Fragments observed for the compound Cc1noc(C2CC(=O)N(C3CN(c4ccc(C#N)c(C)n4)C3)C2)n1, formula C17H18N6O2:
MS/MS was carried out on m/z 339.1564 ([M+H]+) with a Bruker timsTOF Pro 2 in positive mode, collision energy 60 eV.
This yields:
     m/z (Th)  Relative [%]    annotation
=========================================
       90.034            50        C6H4N+
      117.045           100       C7H5N2+
      131.056            23
      146.072            60       C8H8N3+
      156.058            20       C9H6N3+
      157.063            29
      171.079            17
      172.087            51     C10H10N3+
